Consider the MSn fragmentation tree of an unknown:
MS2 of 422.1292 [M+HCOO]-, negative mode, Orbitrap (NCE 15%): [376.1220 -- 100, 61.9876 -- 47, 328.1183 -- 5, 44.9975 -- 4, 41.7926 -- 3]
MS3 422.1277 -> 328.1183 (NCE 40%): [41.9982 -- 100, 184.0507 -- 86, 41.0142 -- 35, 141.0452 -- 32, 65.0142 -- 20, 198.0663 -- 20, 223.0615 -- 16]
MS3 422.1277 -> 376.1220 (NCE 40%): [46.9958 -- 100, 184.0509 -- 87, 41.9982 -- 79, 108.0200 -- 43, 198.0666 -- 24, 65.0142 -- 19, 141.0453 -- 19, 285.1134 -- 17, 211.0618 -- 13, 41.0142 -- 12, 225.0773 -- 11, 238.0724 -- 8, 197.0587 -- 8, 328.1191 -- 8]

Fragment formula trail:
C21H20N5O3S- -(C2H6O2S)-> C19H14N5O-
C21H20N5O3S- -(CH2O2)-> C20H18N5OS-
- Molecular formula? C20H19N5OS
- Structure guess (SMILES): o1nc(-c2cccc(C)c2)nc1-c1c(SC)nn(Cc2ccccc2)c1N
